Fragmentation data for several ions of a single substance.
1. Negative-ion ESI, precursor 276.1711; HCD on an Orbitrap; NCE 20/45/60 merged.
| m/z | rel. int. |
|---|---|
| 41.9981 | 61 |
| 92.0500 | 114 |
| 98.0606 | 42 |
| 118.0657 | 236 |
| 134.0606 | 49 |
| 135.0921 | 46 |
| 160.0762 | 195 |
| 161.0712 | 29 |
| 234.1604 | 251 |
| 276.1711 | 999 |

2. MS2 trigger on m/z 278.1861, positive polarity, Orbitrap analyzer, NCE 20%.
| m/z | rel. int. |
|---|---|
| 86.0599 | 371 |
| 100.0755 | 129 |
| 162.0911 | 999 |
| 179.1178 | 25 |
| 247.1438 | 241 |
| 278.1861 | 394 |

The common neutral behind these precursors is 277.1784 from 276.1711 as [M-H]-, 277.1788 from 278.1861 as [M+H]+.
1. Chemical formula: C15H23N3O2
2. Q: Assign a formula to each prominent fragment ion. from the [M+H]+ precursor, 247.1438 C14H19N2O2+; 162.0911 C10H12NO+; 100.0755 C5H10NO+; 86.0599 C4H8NO+
3. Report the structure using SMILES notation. CNCCCC(=O)NC(C)c1cccc(NC(C)=O)c1
